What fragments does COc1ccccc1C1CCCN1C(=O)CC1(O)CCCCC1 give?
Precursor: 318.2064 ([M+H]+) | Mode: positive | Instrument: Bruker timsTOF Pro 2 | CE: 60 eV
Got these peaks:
(70.066,30%) (C4H8N+);(91.055,100%) (C7H7+);(95.086,21%) (C7H11+);(107.049,21%) (C7H7O+);(121.065,47%) (C8H9O+);(131.050,41%) (C9H7O+);(146.073,51%) (C10H10O+);(161.097,22%) (C11H13O+).
CCS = 175.5
